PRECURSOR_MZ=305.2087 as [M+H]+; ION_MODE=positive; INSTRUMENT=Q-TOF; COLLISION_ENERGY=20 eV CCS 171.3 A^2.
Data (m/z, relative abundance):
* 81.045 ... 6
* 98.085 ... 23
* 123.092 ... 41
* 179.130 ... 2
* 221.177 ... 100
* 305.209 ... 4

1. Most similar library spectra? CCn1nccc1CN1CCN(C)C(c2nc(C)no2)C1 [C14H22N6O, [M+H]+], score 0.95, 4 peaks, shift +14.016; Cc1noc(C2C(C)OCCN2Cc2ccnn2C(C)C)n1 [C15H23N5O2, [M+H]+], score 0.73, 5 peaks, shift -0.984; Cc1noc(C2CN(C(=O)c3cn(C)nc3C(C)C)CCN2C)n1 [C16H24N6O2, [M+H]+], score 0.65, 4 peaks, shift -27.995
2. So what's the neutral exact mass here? 304.2012
3. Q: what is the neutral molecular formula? C15H24N6O
4. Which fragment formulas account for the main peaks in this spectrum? 221.177 C12H21N4+; 123.092 C7H11N2+; 98.085 C5H10N2+
5. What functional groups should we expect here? tertiary amine, piperazine, pyrazole
6. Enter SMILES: Cc1noc(C2CN(Cc3ccnn3C(C)C)CCN2C)n1
